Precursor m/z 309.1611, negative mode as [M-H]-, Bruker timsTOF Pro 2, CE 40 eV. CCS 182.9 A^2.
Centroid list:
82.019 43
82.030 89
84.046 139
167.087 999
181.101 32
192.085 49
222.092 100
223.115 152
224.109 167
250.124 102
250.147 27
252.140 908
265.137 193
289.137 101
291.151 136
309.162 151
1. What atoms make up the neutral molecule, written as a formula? C19H22N2O2
2. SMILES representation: Cc1cccc(-c2cccc(CNC(=O)C3CC(O)CN3)c2)c1
